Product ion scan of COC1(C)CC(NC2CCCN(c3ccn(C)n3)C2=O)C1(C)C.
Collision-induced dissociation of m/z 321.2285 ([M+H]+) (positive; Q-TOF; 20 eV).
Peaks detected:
95.086 65%
127.112 57%
150.103 42%
177.114 10%
178.101 7%
195.124 62%
289.203 20%
321.229 100%
CCS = 185.0
